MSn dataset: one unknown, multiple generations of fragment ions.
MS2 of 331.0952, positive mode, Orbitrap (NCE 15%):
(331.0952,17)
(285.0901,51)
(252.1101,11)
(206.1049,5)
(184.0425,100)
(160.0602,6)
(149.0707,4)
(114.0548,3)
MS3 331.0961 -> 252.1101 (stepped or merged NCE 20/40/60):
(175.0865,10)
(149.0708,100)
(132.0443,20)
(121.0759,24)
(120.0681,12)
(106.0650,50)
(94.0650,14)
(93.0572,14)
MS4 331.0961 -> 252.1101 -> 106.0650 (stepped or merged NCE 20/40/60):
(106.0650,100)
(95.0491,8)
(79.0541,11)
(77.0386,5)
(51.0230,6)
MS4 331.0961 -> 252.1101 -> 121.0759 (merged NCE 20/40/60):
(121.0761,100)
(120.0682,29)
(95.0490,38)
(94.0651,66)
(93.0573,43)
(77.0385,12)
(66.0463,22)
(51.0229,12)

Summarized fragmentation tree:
C13H19N2O6S+ -(CH3O2S)-> C12H16N2O4+ -(C5H8NO4)-> C7H8N+
C13H19N2O6S+ -(CH3O2S)-> C12H16N2O4+ -(C5H7O4)-> C7H9N2+
adduct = [M+H]+
formula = C13H18N2O6S
smiles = COC(C)(C(=O)O)C(=O)NCc1ccccc1NS(C)(=O)=O
